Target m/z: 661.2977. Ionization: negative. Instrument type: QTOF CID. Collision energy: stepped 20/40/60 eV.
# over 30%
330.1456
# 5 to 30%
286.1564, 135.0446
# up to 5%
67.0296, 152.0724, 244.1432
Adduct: [2M-H]-. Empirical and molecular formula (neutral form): C17H21N3O4. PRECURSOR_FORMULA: C34H41N6O8-. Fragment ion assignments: 330.1456 C17H20N3O4-; 286.1564 C16H20N3O2-; 135.0446 C8H7O2-. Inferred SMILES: Cc1oc(C)c(C(=O)N2CCC(n3cc(C(=O)O)cn3)CC2)c1C.
